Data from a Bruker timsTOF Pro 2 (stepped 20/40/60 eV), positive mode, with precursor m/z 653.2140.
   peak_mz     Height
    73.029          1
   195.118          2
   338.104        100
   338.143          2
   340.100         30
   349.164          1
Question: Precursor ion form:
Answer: [2M+Na]+
Question: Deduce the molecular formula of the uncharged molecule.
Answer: C17H18ClN3O
Question: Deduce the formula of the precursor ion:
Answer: C34H36Cl2N6NaO2+
Question: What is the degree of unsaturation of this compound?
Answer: 10
Question: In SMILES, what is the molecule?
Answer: Cc1ncc(Cl)c(C(=O)N2CCCC(c3ccccc3)C2)n1
